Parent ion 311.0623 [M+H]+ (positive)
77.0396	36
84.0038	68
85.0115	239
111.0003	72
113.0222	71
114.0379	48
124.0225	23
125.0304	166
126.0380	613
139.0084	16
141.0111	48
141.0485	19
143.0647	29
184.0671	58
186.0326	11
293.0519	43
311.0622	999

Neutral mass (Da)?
310.0543
Molecular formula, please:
C14H15ClN2O2S
What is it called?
2-(2-chlorophenoxy)-N-[2-(2-methyl-1,3-thiazol-4-yl)ethyl]acetamide
Candidate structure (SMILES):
Cc1nc(CCNC(=O)COc2ccccc2Cl)cs1
Instrument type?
Bruker timsTOF Pro 2
Energy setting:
20/40/60 eV combined
Collision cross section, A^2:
170.6
